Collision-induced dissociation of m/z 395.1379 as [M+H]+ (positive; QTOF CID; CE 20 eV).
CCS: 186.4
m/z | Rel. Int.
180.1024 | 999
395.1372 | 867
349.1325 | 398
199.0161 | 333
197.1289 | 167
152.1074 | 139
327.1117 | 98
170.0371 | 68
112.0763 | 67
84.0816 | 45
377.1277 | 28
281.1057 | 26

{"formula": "C19H23ClN2O5", "smiles": "COc1ccc(C(NC(=O)C2CCCN(C(=O)C3CC3)C2)C(=O)O)cc1Cl", "name": "2-(3-chloro-4-methoxyphenyl)-2-[(1-cyclopropanecarbonylpiperidin-3-yl)formamido]acetic acid"}
